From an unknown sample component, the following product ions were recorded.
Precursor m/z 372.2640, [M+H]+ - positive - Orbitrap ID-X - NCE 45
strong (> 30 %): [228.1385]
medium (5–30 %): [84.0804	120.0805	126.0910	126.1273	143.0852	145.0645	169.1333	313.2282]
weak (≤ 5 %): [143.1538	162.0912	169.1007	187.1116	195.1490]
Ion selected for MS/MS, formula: C22H34N3O2+. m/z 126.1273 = C8H16N+. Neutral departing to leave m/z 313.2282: C2H5NO. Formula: C22H33N3O2. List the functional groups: amide; tertiary amine; benzene ring; piperidine; pyrrolidine. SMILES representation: C1(CN2CCCCC2)CCCN1C(=O)CC(NC(C)=O)c1ccc(C)cc1.
